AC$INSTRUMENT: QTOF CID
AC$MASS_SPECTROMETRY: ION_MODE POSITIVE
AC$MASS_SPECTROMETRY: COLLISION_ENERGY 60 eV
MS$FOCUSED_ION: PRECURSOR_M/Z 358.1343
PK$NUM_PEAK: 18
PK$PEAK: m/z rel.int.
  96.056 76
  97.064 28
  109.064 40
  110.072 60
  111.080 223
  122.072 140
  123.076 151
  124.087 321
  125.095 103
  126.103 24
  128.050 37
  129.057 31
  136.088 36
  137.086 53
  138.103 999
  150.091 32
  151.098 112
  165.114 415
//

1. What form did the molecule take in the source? [M+H]+
2. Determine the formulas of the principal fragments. 165.114 C8H13N4+; 151.098 C7H11N4+; 138.103 C7H12N3+; 124.087 C6H10N3+; 122.072 C6H8N3+
3. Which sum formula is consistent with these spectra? C17H19N5O2S
4. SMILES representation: CC(C)c1nnc2n1CCN(S(=O)(=O)c1cccc3cnccc13)C2
